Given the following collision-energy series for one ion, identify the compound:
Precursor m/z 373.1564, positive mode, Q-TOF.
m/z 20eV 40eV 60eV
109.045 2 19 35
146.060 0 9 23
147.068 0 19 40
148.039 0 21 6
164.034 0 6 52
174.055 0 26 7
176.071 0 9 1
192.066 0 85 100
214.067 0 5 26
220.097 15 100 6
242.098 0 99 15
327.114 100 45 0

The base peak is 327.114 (C18H16FN2O3+) when the collision energy is low and 192.066 (C10H10NO3+) when it is high.
Note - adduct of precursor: [M+H]+. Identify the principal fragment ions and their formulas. 327.114 C18H16FN2O3+, 220.097 C12H14NO3+, 192.066 C10H10NO3+, 174.055 C10H8NO2+, 148.039 C8H6NO2+, 147.068 C9H9NO+, 146.060 C9H8NO+, 109.045 C7H6F+. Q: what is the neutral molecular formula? C20H21FN2O4. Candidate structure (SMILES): C(=O)(OCC)c1ccc2c(c1)N(CC(=O)NCc1ccc(F)cc1)CCO2.
